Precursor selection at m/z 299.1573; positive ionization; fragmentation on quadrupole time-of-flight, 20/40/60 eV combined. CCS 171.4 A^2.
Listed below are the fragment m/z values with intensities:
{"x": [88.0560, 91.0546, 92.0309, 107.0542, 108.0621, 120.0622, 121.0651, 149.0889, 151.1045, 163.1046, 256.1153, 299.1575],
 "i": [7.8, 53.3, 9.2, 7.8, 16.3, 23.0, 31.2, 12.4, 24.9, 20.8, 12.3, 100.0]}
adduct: [M+H]+
formula: C15H20F2N2O2
smiles: Cc1ccccc1OCC(=O)N1CCN(CC(F)F)CC1
